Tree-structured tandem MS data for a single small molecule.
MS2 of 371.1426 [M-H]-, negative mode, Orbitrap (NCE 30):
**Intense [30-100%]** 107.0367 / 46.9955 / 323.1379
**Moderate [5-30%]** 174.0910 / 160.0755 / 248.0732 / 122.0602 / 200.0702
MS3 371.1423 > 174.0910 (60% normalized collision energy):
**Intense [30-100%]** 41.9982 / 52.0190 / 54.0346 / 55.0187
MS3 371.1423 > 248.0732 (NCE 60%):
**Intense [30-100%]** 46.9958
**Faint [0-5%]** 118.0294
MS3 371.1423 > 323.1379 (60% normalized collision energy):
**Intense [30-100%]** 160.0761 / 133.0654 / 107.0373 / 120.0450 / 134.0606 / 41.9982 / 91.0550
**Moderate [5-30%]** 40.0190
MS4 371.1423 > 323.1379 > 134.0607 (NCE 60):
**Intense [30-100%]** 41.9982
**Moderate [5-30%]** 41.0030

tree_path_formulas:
C20H23N2O3S- -(C4H13NOS)-> C16H10NO2-
C20H23N2O3S- -(CH4S)-> C19H19N2O3- -(C11H11NO2)-> C8H8NO-
Formula: C20H24N2O3S. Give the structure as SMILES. COc1ccc(NC(=O)C(CCSC)NC(=O)c2ccc(C)cc2)cc1.
